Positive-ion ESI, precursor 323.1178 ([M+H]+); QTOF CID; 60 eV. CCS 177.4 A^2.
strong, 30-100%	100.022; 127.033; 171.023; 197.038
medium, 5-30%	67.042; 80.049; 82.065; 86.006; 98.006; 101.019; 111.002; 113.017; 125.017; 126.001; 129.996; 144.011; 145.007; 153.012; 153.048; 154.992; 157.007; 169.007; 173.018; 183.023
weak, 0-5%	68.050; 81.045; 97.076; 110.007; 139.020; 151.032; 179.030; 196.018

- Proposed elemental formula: C14H18N4O3S
- Proposed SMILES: CCOC(=O)c1cnc(N2CCN(Cc3ccon3)CC2)s1
